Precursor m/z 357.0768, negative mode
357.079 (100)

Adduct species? [M+Cl]-. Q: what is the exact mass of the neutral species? 322.1075. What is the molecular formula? C12H17F3N4OS. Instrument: Orbitrap ID-X. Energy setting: merged NCE 15/20/60.
